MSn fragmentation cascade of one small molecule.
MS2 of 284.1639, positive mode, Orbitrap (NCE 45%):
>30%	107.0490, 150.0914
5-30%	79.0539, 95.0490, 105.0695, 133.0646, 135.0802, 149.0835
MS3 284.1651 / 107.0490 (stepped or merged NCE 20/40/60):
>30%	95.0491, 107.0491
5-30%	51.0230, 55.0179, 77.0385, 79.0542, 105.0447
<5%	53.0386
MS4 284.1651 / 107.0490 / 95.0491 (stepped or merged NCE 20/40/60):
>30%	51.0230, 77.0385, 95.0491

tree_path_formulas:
C18H22NO2+, minus C11H15NO gives C7H7O+, minus C gives C6H7O+
Q: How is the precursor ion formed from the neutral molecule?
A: [M+H-H2O]+
Q: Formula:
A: C18H23NO3
Q: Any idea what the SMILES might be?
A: CC(COc1ccccc1)NC(C)C(O)c1ccc(O)cc1
Q: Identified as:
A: isoxsuprine
